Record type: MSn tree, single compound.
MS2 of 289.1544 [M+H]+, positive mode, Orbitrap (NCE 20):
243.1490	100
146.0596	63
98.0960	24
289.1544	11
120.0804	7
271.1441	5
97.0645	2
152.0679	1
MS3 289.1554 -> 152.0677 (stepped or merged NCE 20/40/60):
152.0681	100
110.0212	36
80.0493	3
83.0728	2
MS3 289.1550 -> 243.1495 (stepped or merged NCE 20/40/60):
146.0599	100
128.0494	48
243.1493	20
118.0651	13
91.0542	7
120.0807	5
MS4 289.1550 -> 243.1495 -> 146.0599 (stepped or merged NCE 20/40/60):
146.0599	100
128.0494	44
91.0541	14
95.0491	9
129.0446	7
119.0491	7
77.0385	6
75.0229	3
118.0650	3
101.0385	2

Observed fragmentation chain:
C16H21N2O3+ -(CH2O2)-> C15H19N2O+ -(C6H11N)-> C9H8NO+
Which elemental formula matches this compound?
C16H20N2O3
Write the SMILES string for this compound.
C1CCCCC1(NC(=O)N1CCc2ccccc21)C(=O)O
